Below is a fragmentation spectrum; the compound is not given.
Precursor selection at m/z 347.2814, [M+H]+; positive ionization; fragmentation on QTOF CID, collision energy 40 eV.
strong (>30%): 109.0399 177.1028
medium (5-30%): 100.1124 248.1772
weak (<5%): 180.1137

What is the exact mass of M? 346.2733
Which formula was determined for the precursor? C20H35N4O+
Fragmentation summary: 248.1772 C14H22N3O+; 177.1028 C10H13N2O+; 109.0399 C5H5N2O+
The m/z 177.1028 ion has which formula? C10H13N2O+
Which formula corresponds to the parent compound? C20H34N4O
Enter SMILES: Cc1c(C(=O)NCC(C)(C)N2CCCC(C)C2)cnn1C1CCCC1
Name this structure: 1-cyclopentyl-5-methyl-N-[2-methyl-2-(3-methylpiperidin-1-yl)propyl]-1H-pyrazole-4-carboxamide
